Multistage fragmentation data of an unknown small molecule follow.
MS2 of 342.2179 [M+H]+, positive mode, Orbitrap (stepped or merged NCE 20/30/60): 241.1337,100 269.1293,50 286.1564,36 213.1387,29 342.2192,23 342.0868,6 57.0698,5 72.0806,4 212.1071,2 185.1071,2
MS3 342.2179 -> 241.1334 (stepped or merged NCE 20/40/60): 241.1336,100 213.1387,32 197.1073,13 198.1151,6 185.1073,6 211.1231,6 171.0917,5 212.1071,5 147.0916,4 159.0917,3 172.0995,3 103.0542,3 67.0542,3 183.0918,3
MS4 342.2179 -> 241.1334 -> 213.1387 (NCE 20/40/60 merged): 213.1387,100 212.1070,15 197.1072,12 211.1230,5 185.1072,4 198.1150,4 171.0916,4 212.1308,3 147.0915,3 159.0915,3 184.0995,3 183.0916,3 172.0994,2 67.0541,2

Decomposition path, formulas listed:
C20H28N3O2+ -(C5H11NO)-> C15H17N2O+ -(CO)-> C14H17N2+
Determine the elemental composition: C20H27N3O2
Give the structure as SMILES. Cc1cc2c(cc1C)N(CC(=O)NC(C)(C)C)C(=O)C1CCCC1=N2
